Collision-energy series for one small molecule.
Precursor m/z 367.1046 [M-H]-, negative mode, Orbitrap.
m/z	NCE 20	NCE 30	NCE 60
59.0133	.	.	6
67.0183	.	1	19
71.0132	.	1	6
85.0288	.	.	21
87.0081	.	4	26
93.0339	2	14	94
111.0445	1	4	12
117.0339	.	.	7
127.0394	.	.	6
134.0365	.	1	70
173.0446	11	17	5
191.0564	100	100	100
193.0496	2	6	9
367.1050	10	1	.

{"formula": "C17H20O9", "class": "Organic oxygen compounds > Organooxygen compounds > Alcohols and polyols", "np_class": "Shikimates and Phenylpropanoids > Phenylpropanoids (C6-C3)", "name": "3-Feruloylquinic acid", "smiles": "COc1cc(C=CC(=O)OC2CC(O)(C(=O)O)CC(O)C2O)ccc1O", "reported_from": "Coffea canephora, Artemisia annua and 20 more"}
